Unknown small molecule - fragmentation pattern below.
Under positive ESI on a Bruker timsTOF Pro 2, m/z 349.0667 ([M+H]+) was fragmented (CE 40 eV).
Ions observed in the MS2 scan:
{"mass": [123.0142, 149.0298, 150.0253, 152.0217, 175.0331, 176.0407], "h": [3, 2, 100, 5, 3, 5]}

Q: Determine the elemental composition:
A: C16H16N2O3S2
Q: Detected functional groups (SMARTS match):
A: methoxy; sulfonamide; benzene ring; thiazole
Q: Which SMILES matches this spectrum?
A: COCCN(c1nc2ccccc2s1)S(=O)(=O)c1ccccc1
Q: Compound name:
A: N-(1,3-benzothiazol-2-yl)-N-(2-methoxyethyl)benzenesulfonamide
